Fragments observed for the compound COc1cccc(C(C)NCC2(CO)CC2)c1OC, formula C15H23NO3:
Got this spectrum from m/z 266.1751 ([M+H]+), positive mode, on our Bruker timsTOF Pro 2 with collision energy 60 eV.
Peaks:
77.040 ... 831 "C6H5+"
79.055 ... 467 "C6H7+"
91.055 ... 365 "C7H7+"
102.047 ... 190 "C8H6+"
103.055 ... 343 "C8H7+"
105.034 ... 112 "C7H5O+"
105.070 ... 112 "C8H9+"
107.050 ... 844 "C7H7O+"
118.042 ... 50 "C8H6O+"
119.049 ... 130 "C8H7O+"
120.057 ... 165 "C8H8O+"
121.065 ... 134 "C8H9O+"
131.050 ... 213 "C9H7O+"
135.045 ... 1000 "C8H7O2+"
149.060 ... 193 "C9H9O2+"
150.068 ... 288 "C9H10O2+"
CCS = 161.7
